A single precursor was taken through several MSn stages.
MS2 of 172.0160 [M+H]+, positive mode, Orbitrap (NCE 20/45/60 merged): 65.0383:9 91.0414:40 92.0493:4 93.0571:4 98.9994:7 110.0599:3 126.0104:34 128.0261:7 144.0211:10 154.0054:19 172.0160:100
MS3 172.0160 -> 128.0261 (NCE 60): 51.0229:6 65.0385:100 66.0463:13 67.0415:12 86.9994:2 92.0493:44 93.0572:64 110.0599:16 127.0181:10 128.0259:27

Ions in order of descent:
C7H7ClNO2+ -(CO2)-> C6H7ClN+
{"formula": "C7H6ClNO2", "name": "5-Chloro-4-methylnicotinic acid", "smiles": "Cc1c(Cl)cncc1C(=O)O"}
